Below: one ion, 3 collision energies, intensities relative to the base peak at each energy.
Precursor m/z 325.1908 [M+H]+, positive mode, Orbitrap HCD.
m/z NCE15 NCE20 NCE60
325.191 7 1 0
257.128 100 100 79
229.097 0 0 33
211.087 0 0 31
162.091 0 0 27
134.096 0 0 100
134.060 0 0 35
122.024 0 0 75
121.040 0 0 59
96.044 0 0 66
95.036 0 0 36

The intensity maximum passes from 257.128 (C15H17N2O2+) at low energy to 134.096 (C9H12N+) at high energy.
formula: C20H24N2O2
smiles: CCN(C(=O)c1ccnc(OC2CCCC2)c1)c1ccccc1C
name: 2-(cyclopentyloxy)-N-ethyl-N-(o-tolyl)isonicotinamide
